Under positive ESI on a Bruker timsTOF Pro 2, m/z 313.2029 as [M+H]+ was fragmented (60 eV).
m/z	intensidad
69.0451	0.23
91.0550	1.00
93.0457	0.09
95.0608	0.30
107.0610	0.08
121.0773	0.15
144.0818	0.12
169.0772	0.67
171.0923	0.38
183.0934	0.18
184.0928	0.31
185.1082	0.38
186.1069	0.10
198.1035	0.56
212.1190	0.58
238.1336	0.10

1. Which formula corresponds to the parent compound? C18H24N4O
2. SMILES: OCCCN1CCN(c2ccnc(Cc3ccccc3)n2)CC1
